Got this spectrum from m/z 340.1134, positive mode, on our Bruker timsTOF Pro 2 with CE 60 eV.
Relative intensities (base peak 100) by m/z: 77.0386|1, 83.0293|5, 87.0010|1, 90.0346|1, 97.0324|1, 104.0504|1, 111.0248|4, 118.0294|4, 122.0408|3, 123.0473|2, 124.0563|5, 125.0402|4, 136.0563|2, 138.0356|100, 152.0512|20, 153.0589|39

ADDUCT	[M+H]+
FRAGMENTS	152.0512 C8H7FNO+, 138.0356 C7H5FNO+, 124.0563 C7H7FN+, 111.0248 C6H4FO+, 83.0293 C5H4F+
FORMULA	C15H18FN3O3S
GROUPS	aniline nitrogen; sulfonamide; benzene ring; imidazole; aryl fluoride
SMILES	C1COc2cccc(F)c2N1S(=O)(=O)c1cn(C(C)CC)cn1
